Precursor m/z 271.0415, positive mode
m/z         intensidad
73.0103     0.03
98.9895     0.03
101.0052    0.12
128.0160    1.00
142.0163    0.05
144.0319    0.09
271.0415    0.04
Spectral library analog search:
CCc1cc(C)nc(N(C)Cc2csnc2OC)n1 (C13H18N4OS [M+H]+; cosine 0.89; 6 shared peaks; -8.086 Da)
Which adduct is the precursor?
[M+H]+
Identify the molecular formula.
C10H11ClN4OS
Major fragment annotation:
144.0319 C5H7ClN3+, 142.0163 C5H5ClN3+, 128.0160 C5H6NOS+, 98.9895 C4H3OS+
Tentative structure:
COc1nscc1CN(C)c1ncncc1Cl
Which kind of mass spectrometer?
Orbitrap ID-X
CE:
NCE 30%
